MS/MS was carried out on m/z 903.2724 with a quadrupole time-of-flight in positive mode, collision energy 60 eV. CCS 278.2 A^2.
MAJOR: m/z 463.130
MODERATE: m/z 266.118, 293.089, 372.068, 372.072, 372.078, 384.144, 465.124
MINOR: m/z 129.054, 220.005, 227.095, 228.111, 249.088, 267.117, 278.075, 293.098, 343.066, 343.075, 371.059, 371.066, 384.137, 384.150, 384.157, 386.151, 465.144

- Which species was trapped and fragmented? [2M+Na]+
- Based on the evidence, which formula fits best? C23H24N2O5S
- Deduce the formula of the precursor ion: C46H48N4NaO10S2+
- Identify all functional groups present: amide; methoxy; aniline nitrogen; sulfonamide; benzene ring
- Elucidated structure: c1ccccc1COc1ccc(CNC(=O)c2ccccc2NS(C)(=O)=O)cc1OC
- Compound: N-{[4-(benzyloxy)-3-methoxyphenyl]methyl}-2-methanesulfonamidobenzamide
